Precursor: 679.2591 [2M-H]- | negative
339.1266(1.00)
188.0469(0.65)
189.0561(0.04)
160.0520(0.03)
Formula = C18H17FN4O2
Fragments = 339.1266 C18H16FN4O2-; 188.0469 C9H6N3O2-
Groups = amide; benzene ring; pyrazole; pyrimidine; aryl fluoride
Smiles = Cc1[nH]c2ccnn2c(=O)c1CC(=O)N1CCCc2ccc(F)cc21
Instrument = Bruker timsTOF Pro 2
Collision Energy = 40 eV
Ccs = 248.6
